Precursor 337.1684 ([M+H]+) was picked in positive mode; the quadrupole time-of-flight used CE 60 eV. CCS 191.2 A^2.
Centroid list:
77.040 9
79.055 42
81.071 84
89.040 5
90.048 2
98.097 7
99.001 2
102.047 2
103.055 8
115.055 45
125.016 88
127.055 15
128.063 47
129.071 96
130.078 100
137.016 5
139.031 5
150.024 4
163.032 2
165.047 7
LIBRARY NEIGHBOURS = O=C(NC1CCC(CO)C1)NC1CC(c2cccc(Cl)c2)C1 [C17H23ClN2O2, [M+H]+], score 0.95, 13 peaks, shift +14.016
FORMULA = C18H25ClN2O2
PRECURSOR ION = C18H26ClN2O2+
FRAGMENTS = 130.078 C10H10+, 129.071 C10H9+, 128.063 C10H8+, 125.016 C7H6Cl+, 81.071 C6H9+
SMILES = COC1CCC(NC(=O)NC2CC(c3ccc(Cl)cc3)C2)CC1
NAME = 1-(4-methoxycyclohexyl)-3-[(1r,3r)-3-(4-chlorophenyl)cyclobutyl]urea
